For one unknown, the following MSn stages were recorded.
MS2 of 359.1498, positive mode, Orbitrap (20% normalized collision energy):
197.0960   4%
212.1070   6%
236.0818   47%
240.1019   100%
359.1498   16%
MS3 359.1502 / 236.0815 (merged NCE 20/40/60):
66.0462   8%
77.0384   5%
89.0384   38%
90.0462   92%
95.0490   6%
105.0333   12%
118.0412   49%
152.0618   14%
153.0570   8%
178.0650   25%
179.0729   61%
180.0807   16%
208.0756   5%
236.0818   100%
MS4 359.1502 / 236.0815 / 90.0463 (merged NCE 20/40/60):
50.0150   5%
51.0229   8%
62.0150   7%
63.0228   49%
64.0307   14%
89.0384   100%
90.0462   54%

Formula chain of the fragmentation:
C21H19N4O2+, minus C7H9NO gives C14H10N3O+, minus C7H4N3O gives C7H6+
- Which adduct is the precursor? [M+H]+
- Neutral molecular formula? C21H18N4O2
- Proposed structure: COc1ccccc1NC(=O)c1ccc(Cn2nnc3ccccc32)cc1
- Title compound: 4-(1H-1,2,3-benzotriazol-1-ylmethyl)-N-(2-methoxyphenyl)benzamide
